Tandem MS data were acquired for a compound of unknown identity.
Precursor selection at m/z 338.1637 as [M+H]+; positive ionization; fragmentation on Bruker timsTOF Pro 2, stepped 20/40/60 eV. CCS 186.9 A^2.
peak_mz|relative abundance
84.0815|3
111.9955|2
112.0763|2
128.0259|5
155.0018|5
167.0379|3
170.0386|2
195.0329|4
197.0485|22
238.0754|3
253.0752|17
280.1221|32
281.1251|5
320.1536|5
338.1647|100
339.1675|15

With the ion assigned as [M+H]+, the free molecule has mass 338.1637 - 1.0073 = 337.1564.
Of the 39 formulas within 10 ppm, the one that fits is C17H24ClN3O2 (+2.1 ppm, RDBE 7).
Fragment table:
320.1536 C17H23ClN3O+, loss of water (H2O)
280.1221 C14H19ClN3O+, loss of C3H6O
253.0752 C12H14ClN2O2+, loss of piperidine (C5H11N)
197.0485 C9H10ClN2O+, loss of C8H15NO
155.0018 C6H4ClN2O+, loss of C11H21NO
Fragment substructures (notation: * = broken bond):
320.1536 *C(C)CN(CC(*)C)c1ncc(C(=O)N2CCCCC2)cc1Cl
253.0752 *C(=O)c1cnc(N2CC(C)OC(C)C2)c(Cl)c1
With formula C17H24ClN3O2, the structure that explains the spectrum is CC1CN(c2ncc(C(=O)N3CCCCC3)cc2Cl)CC(C)O1.
